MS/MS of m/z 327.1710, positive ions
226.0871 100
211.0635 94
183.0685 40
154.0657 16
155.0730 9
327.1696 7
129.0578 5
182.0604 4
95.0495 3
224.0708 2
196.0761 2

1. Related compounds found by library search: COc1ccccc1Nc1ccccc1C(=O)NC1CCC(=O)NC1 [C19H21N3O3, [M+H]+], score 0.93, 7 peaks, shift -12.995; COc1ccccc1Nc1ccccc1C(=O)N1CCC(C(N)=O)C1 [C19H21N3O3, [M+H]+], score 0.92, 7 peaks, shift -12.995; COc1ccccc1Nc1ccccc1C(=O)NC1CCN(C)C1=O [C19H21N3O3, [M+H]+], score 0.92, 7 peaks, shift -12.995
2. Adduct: [M+H]+
3. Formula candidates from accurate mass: C19H22N2O3 (+2.1 ppm), C9H20F6N6 (-5.0 ppm), C11H27ClN6OS (-5.6 ppm), C14H22F4N2O2 (+6.1 ppm); 39 CHNOPSFCl formulas within 10 ppm
4. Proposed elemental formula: C19H22N2O3
5. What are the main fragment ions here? 226.0871 C14H12NO2+, 211.0635 C13H9NO2+, 183.0685 C12H9NO+, 155.0730 C11H9N+, 154.0657 C11H8N+
6. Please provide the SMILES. COc1ccccc1Nc1ccccc1C(=O)NC1CC(CO)C1
7. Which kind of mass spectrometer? Bruker timsTOF Pro 2
8. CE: stepped 20/40/60 eV
9. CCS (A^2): 181.3
